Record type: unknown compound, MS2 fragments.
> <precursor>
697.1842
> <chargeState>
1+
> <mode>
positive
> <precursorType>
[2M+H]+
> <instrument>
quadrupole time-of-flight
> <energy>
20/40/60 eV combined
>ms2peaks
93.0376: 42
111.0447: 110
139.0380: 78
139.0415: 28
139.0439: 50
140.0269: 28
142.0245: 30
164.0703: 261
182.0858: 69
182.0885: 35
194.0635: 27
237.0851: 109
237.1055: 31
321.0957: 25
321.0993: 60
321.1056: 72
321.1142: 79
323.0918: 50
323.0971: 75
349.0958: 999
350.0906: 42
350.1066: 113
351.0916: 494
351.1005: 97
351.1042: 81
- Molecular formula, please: C17H17ClN2O4
- Which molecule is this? 3-[2-(2-chlorophenyl)-3-oxopiperazine-1-carbonyl]bicyclo[1.1.1]pentane-1-carboxylic acid
- SMILES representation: O=C1NCCN(C(=O)C23CC(C(=O)O)(C2)C3)C1c1ccccc1Cl
